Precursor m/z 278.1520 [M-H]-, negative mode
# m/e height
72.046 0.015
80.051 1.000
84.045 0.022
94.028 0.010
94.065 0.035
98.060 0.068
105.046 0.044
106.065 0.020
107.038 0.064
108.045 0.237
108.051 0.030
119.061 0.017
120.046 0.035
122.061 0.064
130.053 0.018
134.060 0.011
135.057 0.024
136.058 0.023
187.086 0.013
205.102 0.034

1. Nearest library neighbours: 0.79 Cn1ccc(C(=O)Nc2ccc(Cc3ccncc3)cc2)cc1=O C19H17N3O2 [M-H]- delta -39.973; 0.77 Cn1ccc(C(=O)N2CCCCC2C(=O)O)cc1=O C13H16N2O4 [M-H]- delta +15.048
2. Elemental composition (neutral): C14H21N3O3
3. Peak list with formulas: 122.061 C7H8NO-, 120.046 C7H6NO-, 108.045 C6H6NO-, 107.038 C6H5NO-, 105.046 C6H5N2-, 98.060 C5H8NO-, 94.065 C6H8N-, 80.051 C5H6N-
4. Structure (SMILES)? CNC(=O)CC1(O)CCCN(C(=O)c2[nH]ccc2C)C1
5. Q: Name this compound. 2-[3-hydroxy-1-(3-methyl-1H-pyrrole-2-carbonyl)piperidin-3-yl]-N-methylacetamide
6. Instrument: Bruker timsTOF Pro 2
7. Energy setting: 60 eV
8. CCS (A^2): 165.2
